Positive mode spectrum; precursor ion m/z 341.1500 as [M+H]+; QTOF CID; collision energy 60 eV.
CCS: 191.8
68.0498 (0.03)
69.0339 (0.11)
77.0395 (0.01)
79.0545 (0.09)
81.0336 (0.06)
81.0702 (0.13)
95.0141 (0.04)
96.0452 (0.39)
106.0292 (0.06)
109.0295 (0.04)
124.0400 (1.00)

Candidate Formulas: C19H20N2O4 (+1.2 ppm), C17H22F2N2OS (+1.9 ppm), C9H18F6N6O (-5.6 ppm), C15H16N8O2 (+9.1 ppm), C16H30Cl2OS (+9.6 ppm); 62 CHNOPSFCl formulas within 10 ppm
Formula: C19H20N2O4
Name: 3-[(3-cyanophenoxy)methyl]-N-(4-hydroxycyclohexyl)furan-2-carboxamide
Smiles: N#Cc1cccc(OCc2ccoc2C(=O)NC2CCC(O)CC2)c1
